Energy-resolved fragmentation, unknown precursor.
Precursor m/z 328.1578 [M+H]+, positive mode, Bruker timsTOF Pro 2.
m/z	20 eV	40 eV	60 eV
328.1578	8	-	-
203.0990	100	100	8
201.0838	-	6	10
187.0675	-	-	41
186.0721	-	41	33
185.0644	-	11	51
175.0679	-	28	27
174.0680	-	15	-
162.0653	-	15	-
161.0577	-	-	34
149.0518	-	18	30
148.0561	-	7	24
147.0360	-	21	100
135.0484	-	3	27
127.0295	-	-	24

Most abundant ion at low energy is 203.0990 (C12H12FN2+); at high energy it is 147.0360 (C8H4FN2+).
{"formula": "C17H18FN5O", "smiles": "CNC(=O)c1ccn(C2CCCN(c3cccc(F)c3C#N)C2)n1"}
